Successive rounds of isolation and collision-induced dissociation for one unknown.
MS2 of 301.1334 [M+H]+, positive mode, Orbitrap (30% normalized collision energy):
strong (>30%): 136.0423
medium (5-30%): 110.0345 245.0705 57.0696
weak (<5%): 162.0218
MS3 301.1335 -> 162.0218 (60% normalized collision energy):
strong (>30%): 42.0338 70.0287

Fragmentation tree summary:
C12H21N4O3S+ -(C7H13N3)-> C5H8NO3S+
Q: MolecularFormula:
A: C12H20N4O3S
Q: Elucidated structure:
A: CC(C)(C)n1cc(NC(=O)N2CCS(=O)(=O)CC2)cn1
